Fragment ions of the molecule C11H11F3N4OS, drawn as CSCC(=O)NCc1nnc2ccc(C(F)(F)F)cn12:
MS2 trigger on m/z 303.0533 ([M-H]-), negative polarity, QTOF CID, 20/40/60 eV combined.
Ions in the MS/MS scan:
strong (>30%): 186.0284 303.0545
medium (5-30%): 95.0055 116.0255 119.0051 126.0098 146.0159 166.0216 213.0393 215.0377 217.0530 235.0437 237.0602 255.0506 257.0659 288.0297
